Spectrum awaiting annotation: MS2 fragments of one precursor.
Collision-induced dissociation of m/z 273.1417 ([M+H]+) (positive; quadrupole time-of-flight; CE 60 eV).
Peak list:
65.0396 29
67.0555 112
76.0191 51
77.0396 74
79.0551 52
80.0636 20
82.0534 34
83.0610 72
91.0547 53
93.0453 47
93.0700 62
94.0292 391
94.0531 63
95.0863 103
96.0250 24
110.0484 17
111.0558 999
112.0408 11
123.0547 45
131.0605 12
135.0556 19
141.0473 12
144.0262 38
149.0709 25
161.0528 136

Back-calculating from [M+H]+, 273.1417 - 1.0073 yields a neutral mass of 272.1344 Da.
Taking C13H18F2N2O2 from the 18 candidates at 10 ppm (+2.9 ppm error, RDBE 5).
So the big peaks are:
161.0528 C6H7F2N2O+, loss of C7H12O
111.0558 C5H7N2O+, loss of C8H12F2O
95.0863 C7H11+, loss of C6H8F2N2O2
94.0292 C5H4NO+, loss of C8H15F2NO
67.0555 C5H7+, loss of C8H12F2N2O2
Pieces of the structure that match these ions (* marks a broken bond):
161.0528 *Nc1ccc(OC(F)F)cn1
111.0558 *Nc1ccc(O*)cn1
95.0863 *CC1(C)CCCC1*
94.0292 *Oc1ccc(*)nc1
In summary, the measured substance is CC1(CO)CCCC1Nc1ccc(OC(F)F)cn1, of composition C13H18F2N2O2.
